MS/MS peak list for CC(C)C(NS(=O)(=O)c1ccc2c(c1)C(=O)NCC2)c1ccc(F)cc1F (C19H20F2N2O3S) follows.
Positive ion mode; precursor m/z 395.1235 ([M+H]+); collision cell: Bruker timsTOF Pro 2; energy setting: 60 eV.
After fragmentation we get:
91.056	3
92.059	2
103.054	2
103.060	2
104.057	3
109.028	7
117.058	3
118.064	22
127.036	41
135.069	2
139.039	100
146.060	13
146.067	2
146.095	3
150.071	3
209.038	5
CCS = 191.9
